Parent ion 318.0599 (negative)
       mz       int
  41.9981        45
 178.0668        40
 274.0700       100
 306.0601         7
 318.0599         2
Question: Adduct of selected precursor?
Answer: [M-H]-
Question: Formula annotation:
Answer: C16H14FNO3S
Question: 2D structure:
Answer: c1(C(=O)O)ccc(CNC(=O)C2CC2c2ccc(F)cc2)s1
Question: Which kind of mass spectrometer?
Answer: Orbitrap ID-X
Question: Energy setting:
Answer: stepped or merged NCE 15/20/60
